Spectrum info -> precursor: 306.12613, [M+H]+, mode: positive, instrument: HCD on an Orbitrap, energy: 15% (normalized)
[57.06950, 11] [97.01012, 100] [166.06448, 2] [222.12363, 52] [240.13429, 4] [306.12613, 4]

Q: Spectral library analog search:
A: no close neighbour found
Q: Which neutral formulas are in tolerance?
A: C10H20ClN7S (-0.3 ppm), C8H22ClFN5O2P (+1.6 ppm), C15H19N3O2S (-3.1 ppm), C7H21ClFN7OS (-4.0 ppm); 21 CHNOPSFCl formulas within 5 ppm
Q: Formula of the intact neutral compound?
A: C15H19N3O2S
Q: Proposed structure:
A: CC(C)(C)c1noc(C2CC(=O)N(Cc3cccs3)C2)n1
